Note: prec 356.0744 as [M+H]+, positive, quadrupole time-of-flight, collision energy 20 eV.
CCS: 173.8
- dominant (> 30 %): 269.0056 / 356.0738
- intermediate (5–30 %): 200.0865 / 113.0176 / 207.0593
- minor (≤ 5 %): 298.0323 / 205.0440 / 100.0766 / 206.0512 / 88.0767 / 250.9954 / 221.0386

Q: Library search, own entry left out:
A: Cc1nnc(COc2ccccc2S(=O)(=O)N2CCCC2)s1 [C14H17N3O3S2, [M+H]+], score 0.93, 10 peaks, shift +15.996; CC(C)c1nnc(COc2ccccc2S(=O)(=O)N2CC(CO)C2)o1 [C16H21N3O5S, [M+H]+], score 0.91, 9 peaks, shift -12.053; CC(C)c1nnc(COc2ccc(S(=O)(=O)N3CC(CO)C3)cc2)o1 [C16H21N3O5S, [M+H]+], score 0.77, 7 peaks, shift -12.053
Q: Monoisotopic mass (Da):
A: 355.0660
Q: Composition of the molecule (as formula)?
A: C14H17N3O4S2
Q: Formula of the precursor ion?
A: C14H18N3O4S2+
Q: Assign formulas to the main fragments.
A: 298.0323 C11H12N3O3S2+, 269.0056 C10H9N2O3S2+, 207.0593 C10H11N2OS+, 205.0440 C10H9N2OS+, 113.0176 C4H5N2S+
Q: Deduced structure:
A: Cc1nnc(COc2ccccc2S(=O)(=O)N2CC(CO)C2)s1
